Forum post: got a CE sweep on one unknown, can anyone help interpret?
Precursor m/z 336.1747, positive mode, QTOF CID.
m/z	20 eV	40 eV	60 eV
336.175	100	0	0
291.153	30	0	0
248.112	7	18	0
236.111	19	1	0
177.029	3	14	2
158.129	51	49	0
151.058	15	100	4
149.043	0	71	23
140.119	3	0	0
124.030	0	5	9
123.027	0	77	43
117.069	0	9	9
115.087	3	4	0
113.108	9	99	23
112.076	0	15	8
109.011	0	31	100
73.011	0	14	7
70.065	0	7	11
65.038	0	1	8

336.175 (C17H26N3O2S+) dominates at low energy and 109.011 (C6H5S+) at high energy.
How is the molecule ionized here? [M+H]+. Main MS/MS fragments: 291.153 C16H23N2OS+, 248.112 C14H18NOS+, 236.111 C13H18NOS+, 158.129 C7H16N3O+, 151.058 C9H11S+, 149.043 C9H9S+, 123.027 C7H7S+, 113.108 C6H13N2+. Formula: C17H25N3O2S. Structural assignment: c1(SC(CC)C(=O)N2CCCN(CC(N)=O)CC2)ccccc1.
